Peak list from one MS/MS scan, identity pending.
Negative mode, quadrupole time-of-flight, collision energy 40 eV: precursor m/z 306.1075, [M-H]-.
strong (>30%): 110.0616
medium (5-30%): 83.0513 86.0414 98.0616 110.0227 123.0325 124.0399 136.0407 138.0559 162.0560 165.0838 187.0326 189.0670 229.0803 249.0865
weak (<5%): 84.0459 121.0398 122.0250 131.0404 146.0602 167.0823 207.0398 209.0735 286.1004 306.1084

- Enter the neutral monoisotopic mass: 307.1144
- Which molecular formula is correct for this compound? C12H16F3N3O3
- Rings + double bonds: 5
- Best-matching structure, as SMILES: CNC(=O)C1(C(=O)NC2CCN(CC(F)(F)F)C2=O)CC1
